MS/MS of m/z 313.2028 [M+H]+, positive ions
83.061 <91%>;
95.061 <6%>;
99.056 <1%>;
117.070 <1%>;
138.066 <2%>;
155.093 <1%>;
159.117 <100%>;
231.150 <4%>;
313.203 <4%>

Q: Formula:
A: C18H24N4O
Q: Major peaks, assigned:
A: 231.150 C14H19N2O+, 159.117 C12H15+, 95.061 C5H7N2+, 83.061 C4H7N2+
Q: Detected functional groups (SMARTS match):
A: urea; benzene ring; pyrazole
Q: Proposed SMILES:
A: n1[nH]cc(CNC(=O)NC(C)c2ccc3c(c2)CCCC3)c1C
Q: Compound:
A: 3-[(3-methyl-1H-pyrazol-4-yl)methyl]-1-[1-(5,6,7,8-tetrahydronaphthalen-2-yl)ethyl]urea
Q: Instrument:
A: Bruker timsTOF Pro 2
Q: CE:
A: 20 eV
Q: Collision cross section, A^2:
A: 179.9
